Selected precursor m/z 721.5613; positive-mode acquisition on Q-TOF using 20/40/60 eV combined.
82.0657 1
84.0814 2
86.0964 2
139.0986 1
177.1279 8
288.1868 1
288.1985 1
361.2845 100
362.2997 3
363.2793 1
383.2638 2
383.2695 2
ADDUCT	[2M+H]+
FORMULA	C22H36N2O2
PRECURSOR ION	C44H73N4O4+
DIAGNOSTIC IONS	84.0814 = tetrahydropyridinium (piperidine type)
RDBE	6
SMILES	CCN(CC)C1CCN(C(=O)C(C)Oc2cccc(C(C)(C)C)c2)CC1
